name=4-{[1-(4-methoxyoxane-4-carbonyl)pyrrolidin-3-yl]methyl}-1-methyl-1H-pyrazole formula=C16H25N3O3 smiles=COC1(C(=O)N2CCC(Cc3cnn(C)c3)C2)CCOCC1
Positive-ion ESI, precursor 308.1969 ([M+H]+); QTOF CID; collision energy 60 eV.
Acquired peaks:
tall, > 30 %	95.0608 [C5H7N2+] 150.0920 [C9H12NO+]
medium, 5–30 %	122.0967 [C8H12N+] 110.0606 [C6H8NO+] 135.0921 [C8H11N2+]
short, ≤ 5 %	94.0653 [C6H8N+] 136.0758 [C8H10NO+] 80.0502 [C5H6N+] 133.0768 [C8H9N2+] 85.0656 [C5H9O+] 132.0815 [C9H10N+] 108.0810 [C7H10N+] 68.0505 [C4H6N+] 83.0497 [C5H7O+] 93.0580 [C6H7N+] 149.1073 [C9H13N2+]
